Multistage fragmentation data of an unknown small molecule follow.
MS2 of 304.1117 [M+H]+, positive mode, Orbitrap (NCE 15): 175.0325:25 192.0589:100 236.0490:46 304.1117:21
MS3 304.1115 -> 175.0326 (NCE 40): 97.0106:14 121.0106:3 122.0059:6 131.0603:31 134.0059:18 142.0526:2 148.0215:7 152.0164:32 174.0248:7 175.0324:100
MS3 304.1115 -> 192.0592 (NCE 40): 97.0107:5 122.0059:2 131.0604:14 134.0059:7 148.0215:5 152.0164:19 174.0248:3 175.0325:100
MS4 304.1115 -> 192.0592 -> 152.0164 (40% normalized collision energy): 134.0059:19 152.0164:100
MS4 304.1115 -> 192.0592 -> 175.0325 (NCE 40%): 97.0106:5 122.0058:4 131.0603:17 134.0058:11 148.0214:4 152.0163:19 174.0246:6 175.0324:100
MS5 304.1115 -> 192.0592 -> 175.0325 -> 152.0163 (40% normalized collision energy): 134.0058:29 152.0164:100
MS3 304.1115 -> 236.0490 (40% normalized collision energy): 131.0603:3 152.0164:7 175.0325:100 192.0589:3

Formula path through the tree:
C15H18N3O2S+ -(C6H11NO2)-> C9H7N2S+
C15H18N3O2S+ -(C6H8O2)-> C9H10N3S+ -(H3N)-> C9H7N2S+
C15H18N3O2S+ -(C5H8)-> C10H10N3O2S+
{"formula": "C15H17N3O2S", "smiles": "O=C(NCc1nccnc1-c1ccsc1)OC1CCCC1"}
